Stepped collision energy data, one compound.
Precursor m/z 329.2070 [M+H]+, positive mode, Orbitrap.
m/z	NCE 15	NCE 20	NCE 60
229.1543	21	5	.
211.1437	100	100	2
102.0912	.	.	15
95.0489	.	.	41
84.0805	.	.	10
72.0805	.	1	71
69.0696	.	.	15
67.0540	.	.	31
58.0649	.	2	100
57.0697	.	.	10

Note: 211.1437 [C11H19N2O2+] is the top peak at low CE, replaced by 58.0649 [C3H8N+] once the energy is high.
Fragments: 229.1543 C11H21N2O3+; 211.1437 C11H19N2O2+; 102.0912 C5H12NO+; 84.0805 C5H10N+; 72.0805 C4H10N+; 58.0649 C3H8N+; 57.0697 C4H9+
Formula: C16H28N2O5
Smiles: CC(C)(C)OC(=O)NC(CCC)C(OC(C)=O)C(=O)NC1CC1
